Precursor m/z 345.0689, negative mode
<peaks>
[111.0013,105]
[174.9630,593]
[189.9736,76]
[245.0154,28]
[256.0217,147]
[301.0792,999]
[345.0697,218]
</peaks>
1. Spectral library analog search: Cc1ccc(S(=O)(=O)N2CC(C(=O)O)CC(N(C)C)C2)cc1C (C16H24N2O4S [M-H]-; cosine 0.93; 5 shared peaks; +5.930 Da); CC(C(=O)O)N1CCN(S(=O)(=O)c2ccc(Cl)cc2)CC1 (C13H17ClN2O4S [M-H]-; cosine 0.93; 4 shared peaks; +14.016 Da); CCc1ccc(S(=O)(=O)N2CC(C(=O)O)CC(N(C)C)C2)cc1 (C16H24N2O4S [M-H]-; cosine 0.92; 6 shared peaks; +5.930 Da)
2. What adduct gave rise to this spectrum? [M-H]-
3. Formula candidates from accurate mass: C14H19ClN2O4S (+2.2 ppm), C10H18ClF2N4O3P (-3.3 ppm), C10H23N2O5PS2 (-7.0 ppm); 117 CHNOPSFCl formulas within 10 ppm
4. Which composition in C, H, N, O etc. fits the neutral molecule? C14H19ClN2O4S
5. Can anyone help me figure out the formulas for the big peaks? 301.0792 C13H18ClN2O2S-, 256.0217 C11H11ClNO2S-, 189.9736 C6H5ClNO2S-, 174.9630 C6H4ClO2S-, 111.0013 C6H4Cl-
6. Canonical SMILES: CN(C)C1CC(C(=O)O)CN(S(=O)(=O)c2cccc(Cl)c2)C1
7. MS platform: Bruker timsTOF Pro 2
8. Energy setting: stepped 20/40/60 eV
9. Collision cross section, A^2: 174.3
